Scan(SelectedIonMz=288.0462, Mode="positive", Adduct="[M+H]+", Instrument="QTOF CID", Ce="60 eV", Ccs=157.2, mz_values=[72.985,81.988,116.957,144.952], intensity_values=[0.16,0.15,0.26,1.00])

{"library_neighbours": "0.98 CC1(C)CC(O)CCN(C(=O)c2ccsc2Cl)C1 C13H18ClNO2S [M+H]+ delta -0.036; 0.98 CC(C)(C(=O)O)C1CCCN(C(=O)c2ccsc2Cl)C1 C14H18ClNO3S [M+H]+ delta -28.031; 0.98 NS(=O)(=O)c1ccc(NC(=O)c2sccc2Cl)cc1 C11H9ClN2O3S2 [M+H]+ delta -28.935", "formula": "C12H14ClNO3S", "smiles": "CC1CCC(C(=O)O)N(C(=O)c2sccc2Cl)C1"}
